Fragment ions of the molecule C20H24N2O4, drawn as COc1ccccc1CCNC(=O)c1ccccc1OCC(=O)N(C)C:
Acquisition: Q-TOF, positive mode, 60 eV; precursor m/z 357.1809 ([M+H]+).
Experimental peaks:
m/z	RelativeIntensity
77.0382	54
79.0541	44
86.0597	100
103.0543	31
105.0698	90
120.0570	19
135.0440	97
135.0808	41
